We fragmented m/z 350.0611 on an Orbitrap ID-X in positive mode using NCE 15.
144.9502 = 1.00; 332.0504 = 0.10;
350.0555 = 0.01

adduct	[M+H]+
candidate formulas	C17H16ClNO3S (-0.3 ppm), C16H8FN7S (-2.2 ppm), C10H16ClN7OS2 (-2.3 ppm); 52 CHNOPSFCl formulas within 5 ppm
formula	C17H16ClNO3S
precursor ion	C17H17ClNO3S+
fragments	332.0504 C17H15ClNO2S+; 144.9502 C5H2ClOS+
smiles	CC(C)N1C(=O)C(O)(CC(=O)c2ccc(Cl)s2)c2ccccc21
name	3-[2-(5-chlorothiophen-2-yl)-2-oxoethyl]-3-hydroxy-1-(propan-2-yl)-1,3-dihydro-2H-indol-2-one
